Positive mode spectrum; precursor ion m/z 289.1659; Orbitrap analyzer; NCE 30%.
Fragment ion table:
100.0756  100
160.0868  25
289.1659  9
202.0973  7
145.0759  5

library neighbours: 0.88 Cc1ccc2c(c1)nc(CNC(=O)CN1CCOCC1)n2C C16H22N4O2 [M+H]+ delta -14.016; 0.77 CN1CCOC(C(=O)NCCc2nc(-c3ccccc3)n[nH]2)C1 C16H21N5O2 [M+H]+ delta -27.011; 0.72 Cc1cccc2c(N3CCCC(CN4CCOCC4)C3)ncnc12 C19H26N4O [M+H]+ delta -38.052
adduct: [M+H]+
formula: C15H20N4O2
fragments: 202.0973 C11H12N3O+, 160.0868 C9H10N3+, 100.0756 C5H10NO+
neutral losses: C4H9NO (morpholine) to 202.0973
diagnostic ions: 100.0756 = methylene-morpholinium
smiles: Cn1c(CNC(=O)CN2CCOCC2)nc2ccccc21
